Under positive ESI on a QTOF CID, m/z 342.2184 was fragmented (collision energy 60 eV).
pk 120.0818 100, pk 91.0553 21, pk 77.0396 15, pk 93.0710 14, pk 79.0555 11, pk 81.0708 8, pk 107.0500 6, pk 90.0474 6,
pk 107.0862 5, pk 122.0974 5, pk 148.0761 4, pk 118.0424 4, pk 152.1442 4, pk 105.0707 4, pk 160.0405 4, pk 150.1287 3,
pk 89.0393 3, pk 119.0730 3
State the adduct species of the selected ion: [M+H]+. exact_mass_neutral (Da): 341.2103. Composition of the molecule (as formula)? C20H27N3O2. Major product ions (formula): 120.0818 C8H10N+; 107.0500 C7H7O+; 93.0710 C7H9+; 91.0553 C7H7+; 90.0474 C7H6+; 81.0708 C6H9+; 79.0555 C6H7+; 77.0396 C6H5+. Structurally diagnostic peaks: 91.0553 = benzyl/tropylium, 77.0396 = phenyl. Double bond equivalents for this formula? 9. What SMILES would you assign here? O=C(NCc1ccc(C(=O)NC)cc1)N1CCCC2(CC=CCC2)C1. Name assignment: N-{[4-(methylcarbamoyl)phenyl]methyl}-2-azaspiro[5.5]undec-8-ene-2-carboxamide.
